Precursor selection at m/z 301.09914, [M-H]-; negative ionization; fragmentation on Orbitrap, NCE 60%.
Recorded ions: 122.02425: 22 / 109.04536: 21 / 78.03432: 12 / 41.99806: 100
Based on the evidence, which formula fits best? C16H15FN2O3. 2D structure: c1cc(F)cc(CCCNC(=O)c2ccnc(C(=O)O)c2)c1.
